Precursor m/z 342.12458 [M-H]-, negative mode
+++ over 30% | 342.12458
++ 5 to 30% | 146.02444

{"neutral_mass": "343.1321", "formula": "C21H17N3O2", "name": "3-(4-(1,3-dioxoisoindolin-2-yl)butyl)-1H-indole-5-carbonitrile", "smiles": "N#Cc1ccc2[nH]cc(CCCCN3C(=O)c4ccccc4C3=O)c2c1", "instrument": "Orbitrap ID-X", "collision_energy": "NCE 20"}
